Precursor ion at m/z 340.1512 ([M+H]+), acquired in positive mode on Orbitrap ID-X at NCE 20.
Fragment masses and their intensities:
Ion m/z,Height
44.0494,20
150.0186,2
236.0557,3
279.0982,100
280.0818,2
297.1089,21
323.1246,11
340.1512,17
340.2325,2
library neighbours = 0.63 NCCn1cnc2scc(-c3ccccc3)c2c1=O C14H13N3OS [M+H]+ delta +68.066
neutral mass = 339.1430
formula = C15H21N3O6
smiles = O=C(NCCO)c1cc(C(=O)NCCO)cc(C(=O)NCCO)c1
name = LM 22A4
